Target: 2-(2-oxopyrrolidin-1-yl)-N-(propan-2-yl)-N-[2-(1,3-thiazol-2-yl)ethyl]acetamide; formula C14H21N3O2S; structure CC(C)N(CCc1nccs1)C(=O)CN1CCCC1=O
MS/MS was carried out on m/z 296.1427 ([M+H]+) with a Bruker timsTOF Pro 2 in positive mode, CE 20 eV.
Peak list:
INTENSE at m/z 126.0554 [C6H8NO2+],98.0605 [C5H8NO+],171.0954 [C8H15N2S+],296.1430 [C14H22N3O2S+].
MODERATE at m/z 112.0220 [C5H6NS+],185.1287 [C9H17N2O2+],254.0962 [C11H16N3O2S+].
FAINT at m/z 100.0222 [C4H6NS+].
